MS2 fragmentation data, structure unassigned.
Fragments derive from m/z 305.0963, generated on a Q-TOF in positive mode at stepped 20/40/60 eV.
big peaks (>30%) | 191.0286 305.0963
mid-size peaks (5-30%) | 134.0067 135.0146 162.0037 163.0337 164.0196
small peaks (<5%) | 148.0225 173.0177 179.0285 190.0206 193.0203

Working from [M+H]+: M = 305.0963 - 1.0073 = 304.0890 Da.
Exam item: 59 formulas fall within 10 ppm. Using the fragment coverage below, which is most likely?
C7H18ClFN6O2S +1.9 ppm, 80%
C15H16N2O3S +2.8 ppm, 82%
C9H17N6O2PS +6.2 ppm, 81%
Fragment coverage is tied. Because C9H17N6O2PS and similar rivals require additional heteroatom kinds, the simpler C15H16N2O3S is chosen (+2.8 ppm; RDBE 9).
Main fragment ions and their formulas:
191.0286 C9H7N2OS+, loss of C6H10O2
163.0337 C8H7N2S+, loss of C7H10O3
162.0037 C8H4NOS+, loss of C7H13NO2
135.0146 C7H5NS+, loss of C8H12NO3
134.0067 C7H4NS+, loss of C8H13NO3
Q: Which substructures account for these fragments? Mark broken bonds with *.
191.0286 *CNC(=O)c1cnc2ccsc2c1
162.0037 *C(=O)c1cnc2ccsc2c1
135.0146 *c1cnc2ccsc2c1
134.0067 *c1cnc2ccsc2c1
The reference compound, O=C(NCC(CC1CC1)C(=O)O)c1cnc2ccsc2c1, has the formula C15H16N2O3S.
